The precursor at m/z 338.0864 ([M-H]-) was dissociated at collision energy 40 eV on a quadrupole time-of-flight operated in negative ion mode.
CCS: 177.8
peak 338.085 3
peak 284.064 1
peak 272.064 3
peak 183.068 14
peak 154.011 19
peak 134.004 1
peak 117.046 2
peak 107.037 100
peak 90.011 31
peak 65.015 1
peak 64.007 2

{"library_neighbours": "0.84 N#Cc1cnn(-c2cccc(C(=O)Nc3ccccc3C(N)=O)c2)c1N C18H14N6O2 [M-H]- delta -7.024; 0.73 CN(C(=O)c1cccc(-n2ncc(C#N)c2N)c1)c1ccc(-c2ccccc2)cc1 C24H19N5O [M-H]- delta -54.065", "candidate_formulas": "C12H17N7OS2 (+0.2 ppm), C17H11F2N5O (+1.5 ppm), C10H18ClN5O6 (-2.6 ppm), C11H21F4NO2S2 (-3.9 ppm), C12H20ClFN3O3P (+6.5 ppm); 74 CHNOPSFCl formulas within 10 ppm", "formula": "C17H11F2N5O", "groups": "amide; nitrile; benzene ring; pyrazole; aryl fluoride", "smiles": "N#Cc1cnn(-c2cccc(C(=O)Nc3ccc(F)c(F)c3)c2)c1N"}
